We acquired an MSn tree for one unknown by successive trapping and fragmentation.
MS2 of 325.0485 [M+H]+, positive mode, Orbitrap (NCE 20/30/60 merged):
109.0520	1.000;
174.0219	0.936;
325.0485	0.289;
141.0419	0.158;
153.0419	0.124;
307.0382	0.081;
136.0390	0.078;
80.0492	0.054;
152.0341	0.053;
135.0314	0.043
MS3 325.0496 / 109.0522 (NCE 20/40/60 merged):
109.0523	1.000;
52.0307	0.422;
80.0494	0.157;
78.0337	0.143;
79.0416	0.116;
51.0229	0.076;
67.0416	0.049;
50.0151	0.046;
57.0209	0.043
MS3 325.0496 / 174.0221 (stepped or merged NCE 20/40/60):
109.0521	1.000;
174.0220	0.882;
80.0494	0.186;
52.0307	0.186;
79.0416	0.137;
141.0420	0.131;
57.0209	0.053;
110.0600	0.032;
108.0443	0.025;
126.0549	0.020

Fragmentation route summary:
C13H13N2O6S+, minus C7H6NO5S gives C6H7NO+
C13H13N2O6S+, minus C7H5NO3 gives C6H8NO3S+
Assigned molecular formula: C13H12N2O6S. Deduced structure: COc1cncc(S(=O)(=O)Nc2ccc(C(=O)O)cc2O)c1.
